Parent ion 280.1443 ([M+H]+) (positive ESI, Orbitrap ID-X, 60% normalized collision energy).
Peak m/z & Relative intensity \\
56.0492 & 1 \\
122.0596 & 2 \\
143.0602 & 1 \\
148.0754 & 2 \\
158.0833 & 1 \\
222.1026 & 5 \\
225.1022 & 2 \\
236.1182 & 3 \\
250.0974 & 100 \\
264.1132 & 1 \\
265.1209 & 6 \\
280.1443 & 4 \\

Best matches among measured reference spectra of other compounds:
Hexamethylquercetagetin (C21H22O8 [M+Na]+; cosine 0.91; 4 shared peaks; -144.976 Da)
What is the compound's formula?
C17H17N3O
Note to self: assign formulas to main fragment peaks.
265.1209 C16H15N3O+, 250.0974 C15H12N3O+, 222.1026 C14H12N3+
Which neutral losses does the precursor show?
CH3 (a methyl radical) to 265.1209
What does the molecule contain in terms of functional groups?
methoxy; aniline nitrogen; benzene ring; pyrimidine
Compound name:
Verubulin
Please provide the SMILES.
COc1ccc(N(C)c2nc(C)nc3ccccc23)cc1
